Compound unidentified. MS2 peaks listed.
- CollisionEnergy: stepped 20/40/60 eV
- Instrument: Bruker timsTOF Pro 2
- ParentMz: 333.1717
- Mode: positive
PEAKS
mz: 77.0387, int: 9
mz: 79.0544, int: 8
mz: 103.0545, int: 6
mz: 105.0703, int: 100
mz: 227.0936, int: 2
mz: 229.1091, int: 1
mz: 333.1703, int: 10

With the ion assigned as [M+H]+, the free molecule has mass 333.1717 - 1.0073 = 332.1644.
Of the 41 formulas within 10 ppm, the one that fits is C20H20N4O (+2.1 ppm, RDBE 13).
Fragment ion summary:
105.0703 C8H9+, loss of C12H12N4O
103.0545 C8H7+, loss of C12H14N4O
79.0544 C6H7+, loss of C14H14N4O
77.0387 C6H5+, loss of C14H16N4O; phenyl
All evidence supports C20H20N4O with the connectivity Cc1cnc(C(=O)N(Cc2ccccn2)Cc2ccccc2C)cn1.
